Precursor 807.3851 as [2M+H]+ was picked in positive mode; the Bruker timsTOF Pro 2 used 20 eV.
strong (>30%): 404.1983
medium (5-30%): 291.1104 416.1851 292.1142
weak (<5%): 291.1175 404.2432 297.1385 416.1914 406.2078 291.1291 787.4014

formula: C24H25N3O3
precursor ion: C48H51N6O6+
groups: amide, lactam, benzene ring
smiles: CN(CC1CC1)C(=O)C12CCC(=O)N1c1ccccc1C(=O)N2Cc1ccccc1
